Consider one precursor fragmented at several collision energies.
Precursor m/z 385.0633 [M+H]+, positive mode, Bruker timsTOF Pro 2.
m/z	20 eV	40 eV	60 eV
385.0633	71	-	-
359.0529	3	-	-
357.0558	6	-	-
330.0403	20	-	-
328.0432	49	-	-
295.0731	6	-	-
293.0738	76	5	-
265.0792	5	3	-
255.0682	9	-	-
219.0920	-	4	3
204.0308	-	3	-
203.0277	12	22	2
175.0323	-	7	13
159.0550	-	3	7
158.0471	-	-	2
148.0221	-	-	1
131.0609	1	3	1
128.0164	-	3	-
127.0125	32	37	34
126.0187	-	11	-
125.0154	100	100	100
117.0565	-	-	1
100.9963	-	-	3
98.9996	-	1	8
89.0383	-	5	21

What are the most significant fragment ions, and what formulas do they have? 125.0154 C7H6Cl+, 89.0383 C7H5+
Molecular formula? C17H13ClN6OS
Connectivity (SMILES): O=C(CSc1nc2ccccc2c2nnnn12)NCc1ccccc1Cl
Identify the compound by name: N-[(2-chlorophenyl)methyl]-2-{[1,2,3,4]tetrazolo[1,5-c]quinazolin-5-ylsulfanyl}acetamide
